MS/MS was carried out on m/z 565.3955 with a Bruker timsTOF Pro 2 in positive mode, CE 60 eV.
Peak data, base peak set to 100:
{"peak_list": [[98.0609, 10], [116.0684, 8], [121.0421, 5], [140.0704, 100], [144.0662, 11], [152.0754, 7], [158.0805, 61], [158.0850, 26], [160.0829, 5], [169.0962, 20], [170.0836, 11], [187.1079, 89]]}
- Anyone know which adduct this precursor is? [2M+H]+
- exact_mass_neutral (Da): 282.1943
- State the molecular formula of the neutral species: C15H26N2O3
- Fragmentation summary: 187.1079 C8H15N2O3+, 158.0805 C7H12NO3+, 140.0704 C7H10NO2+, 121.0421 C6H5N2O+, 98.0609 C5H8NO+
- Sum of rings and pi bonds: 4
- Structure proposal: CC1CCCCC1OCCNC(=O)C1CCC(=O)NC1
